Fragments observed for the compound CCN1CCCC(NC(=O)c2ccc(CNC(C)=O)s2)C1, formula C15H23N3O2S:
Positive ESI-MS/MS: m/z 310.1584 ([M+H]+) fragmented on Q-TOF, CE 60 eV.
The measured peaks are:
112.0223 100 C5H6NS+
84.0813 65 C5H10N+
112.1127 59 C7H14N+
78.0343 46 C5H4N+
110.9909 21 C5H3OS+
82.0656 7 C5H8N+
110.0972 5 C7H12N+
182.0280 5 C8H8NO2S+
Ion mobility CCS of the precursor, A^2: 178.2
